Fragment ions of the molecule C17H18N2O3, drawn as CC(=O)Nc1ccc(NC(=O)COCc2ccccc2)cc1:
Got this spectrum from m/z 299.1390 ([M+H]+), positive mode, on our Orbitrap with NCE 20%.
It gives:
Tall (over 30%): 91.0542 [C7H7+]. Medium (5 to 30%): 221.0922 [C11H13N2O3+] 257.1284 [C15H17N2O2+] 299.1392 [C17H19N2O3+]. Short (up to 5%): 241.1336 [C15H17N2O+].
